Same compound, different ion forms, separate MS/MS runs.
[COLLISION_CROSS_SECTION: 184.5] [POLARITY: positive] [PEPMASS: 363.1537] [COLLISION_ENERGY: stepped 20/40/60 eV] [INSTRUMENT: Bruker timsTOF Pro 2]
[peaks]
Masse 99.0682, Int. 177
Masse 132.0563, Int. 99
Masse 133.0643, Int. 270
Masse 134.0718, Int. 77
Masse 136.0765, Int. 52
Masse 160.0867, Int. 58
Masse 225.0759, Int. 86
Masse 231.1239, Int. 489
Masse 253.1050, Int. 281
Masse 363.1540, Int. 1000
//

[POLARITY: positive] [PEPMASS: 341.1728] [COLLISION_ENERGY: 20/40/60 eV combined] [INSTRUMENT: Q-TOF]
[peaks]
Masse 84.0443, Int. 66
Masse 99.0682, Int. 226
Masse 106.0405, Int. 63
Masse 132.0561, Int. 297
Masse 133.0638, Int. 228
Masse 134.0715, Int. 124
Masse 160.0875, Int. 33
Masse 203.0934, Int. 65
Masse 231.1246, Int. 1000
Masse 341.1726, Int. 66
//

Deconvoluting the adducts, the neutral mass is 340.1645 from 363.1537 as [M+Na]+; 340.1655 from 341.1728 as [M+H]+.
State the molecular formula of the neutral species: C17H20N6O2. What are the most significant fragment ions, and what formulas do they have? from the [M+Na]+ precursor, 253.1050 C12H14N4NaO+, 231.1239 C12H15N4O+, 160.0867 C9H10N3+, 134.0718 C7H8N3+, 132.0563 C7H6N3+. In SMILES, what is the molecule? CC1OCCN(Cc2cn3cccnc3n2)C1c1nc(C2CC2)no1.
